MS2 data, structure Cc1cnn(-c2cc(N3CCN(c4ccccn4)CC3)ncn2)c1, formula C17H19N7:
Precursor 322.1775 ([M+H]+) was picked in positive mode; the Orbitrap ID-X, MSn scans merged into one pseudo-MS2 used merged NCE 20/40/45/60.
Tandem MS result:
>30%: 121.0759 [C7H9N2+], 202.1087 [C10H12N5+], 322.1778 [C17H20N7+]
5-30%: 44.0494 [C2H6N+], 51.0229 [C4H3+], 78.0337 [C5H4N+], 93.0445 [C5H5N2+], 96.0442, 121.0634 [C6H7N3+], 147.0914 [C9H11N2+], 228.1244 [C12H14N5+]
<5%: 83.0601 [C4H7N2+], 94.0649, 105.0445 [C6H5N2+], 119.0602 [C7H7N2+], 131.0602 [C8H7N2+], 132.0555 [C7H6N3+], 132.0680 [C8H8N2+], 159.0789, 175.0978
